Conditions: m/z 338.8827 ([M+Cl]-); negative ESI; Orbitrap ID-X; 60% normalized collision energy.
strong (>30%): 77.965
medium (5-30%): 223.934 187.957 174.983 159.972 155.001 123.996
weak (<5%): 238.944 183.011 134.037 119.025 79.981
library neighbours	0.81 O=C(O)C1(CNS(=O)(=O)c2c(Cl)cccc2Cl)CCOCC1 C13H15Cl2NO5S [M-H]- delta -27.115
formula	C6H6Cl2N2O4S2
fragments	223.934 C6H4Cl2NO2S-, 187.957 C6H3ClNO2S-, 79.981 H2NO2S-, 77.965 NO2S-
class	Benzenoids > Benzene and substituted derivatives > Benzenesulfonamides
smiles	Clc1c(Cl)cc(S(N)(=O)=O)cc1S(N)(=O)=O
name	dichlorphenamide
